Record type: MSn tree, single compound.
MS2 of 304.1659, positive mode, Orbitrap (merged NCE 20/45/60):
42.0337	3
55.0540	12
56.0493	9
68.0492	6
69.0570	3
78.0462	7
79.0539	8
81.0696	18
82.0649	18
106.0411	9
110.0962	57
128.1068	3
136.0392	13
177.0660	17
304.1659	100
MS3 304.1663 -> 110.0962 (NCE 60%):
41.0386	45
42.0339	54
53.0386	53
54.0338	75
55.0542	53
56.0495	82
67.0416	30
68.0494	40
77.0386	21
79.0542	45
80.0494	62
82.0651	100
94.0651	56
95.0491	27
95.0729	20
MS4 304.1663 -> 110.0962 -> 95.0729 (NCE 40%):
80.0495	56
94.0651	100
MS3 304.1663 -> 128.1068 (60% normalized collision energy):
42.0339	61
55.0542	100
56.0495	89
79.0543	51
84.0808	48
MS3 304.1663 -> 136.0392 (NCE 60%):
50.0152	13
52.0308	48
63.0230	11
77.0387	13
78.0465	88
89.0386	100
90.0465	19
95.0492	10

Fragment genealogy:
C16H22N3O3+ -(C9H10N2O3)-> C7H12N+ -(CH3)-> C6H9N+
C16H22N3O3+ -(C9H16N2O)-> C7H6NO2+
What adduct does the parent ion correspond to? [M+H]+. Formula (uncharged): C16H21N3O3. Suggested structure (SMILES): CN(C(=O)Cc1ccc([N+](=O)[O-])cc1)C1CN2CCC1CC2.
